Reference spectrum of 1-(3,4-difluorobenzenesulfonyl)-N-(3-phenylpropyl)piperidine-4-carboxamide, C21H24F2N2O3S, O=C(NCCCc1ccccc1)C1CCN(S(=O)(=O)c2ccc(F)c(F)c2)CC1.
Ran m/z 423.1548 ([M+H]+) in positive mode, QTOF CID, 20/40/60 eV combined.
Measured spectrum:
<pre>
82.065=16 "C5H8N+"
83.073=6 "C5H9N+"
91.055=36
113.020=63 "C6H3F2+"
136.113=41
141.027=14
176.982=74 "C6H3F2O2S+"
206.009=39 "C7H6F2NO2S+"
260.055=69 "C11H12F2NO2S+"
262.052=5 "C13H12NO3S+"
288.050=21 "C12H12F2NO3S+"
423.156=100 "C21H25F2N2O3S+"
</pre>
